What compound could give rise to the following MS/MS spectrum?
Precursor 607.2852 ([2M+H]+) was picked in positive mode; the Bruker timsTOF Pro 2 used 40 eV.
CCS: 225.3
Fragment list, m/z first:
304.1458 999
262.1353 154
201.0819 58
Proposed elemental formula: C16H18FN3O2. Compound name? 2-{4-acetyl-octahydro-2H-pyrido[4,3-b][1,4]oxazin-6-yl}-5-fluorobenzonitrile. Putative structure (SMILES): CC(=O)N1CCOC2CCN(c3ccc(F)cc3C#N)CC21.
